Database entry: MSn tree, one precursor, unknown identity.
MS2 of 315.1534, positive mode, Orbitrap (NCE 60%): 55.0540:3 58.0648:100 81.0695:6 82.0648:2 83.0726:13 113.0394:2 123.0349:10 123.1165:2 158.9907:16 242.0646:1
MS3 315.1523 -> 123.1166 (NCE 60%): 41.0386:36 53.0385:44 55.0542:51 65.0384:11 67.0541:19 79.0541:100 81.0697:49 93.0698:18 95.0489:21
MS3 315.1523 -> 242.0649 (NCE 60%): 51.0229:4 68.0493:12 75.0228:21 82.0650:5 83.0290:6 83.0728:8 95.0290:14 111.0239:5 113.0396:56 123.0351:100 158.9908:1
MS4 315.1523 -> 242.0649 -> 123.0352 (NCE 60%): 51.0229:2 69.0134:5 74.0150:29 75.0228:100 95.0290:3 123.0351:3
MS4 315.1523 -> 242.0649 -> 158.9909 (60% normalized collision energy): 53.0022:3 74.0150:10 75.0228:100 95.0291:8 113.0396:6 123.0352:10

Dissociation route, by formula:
C15H24FN2O2S+ -(C6H9FN2O2S)-> C9H15+
C15H24FN2O2S+ -(C4H11N)-> C11H13FNO2S+ -(C8H4F)-> C3H9NO2S+
C15H24FN2O2S+ -(C4H11N)-> C11H13FNO2S+ -(C5H9N)-> C6H4FO2S+
ADDUCT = [M+H]+
FORMULA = C15H23FN2O2S
NAME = 2-fluoro-N-(2,2,6,6-tetramethylpiperidin-4-yl)benzenesulfonamide
SMILES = CC1(C)CC(NS(=O)(=O)c2ccccc2F)CC(C)(C)N1
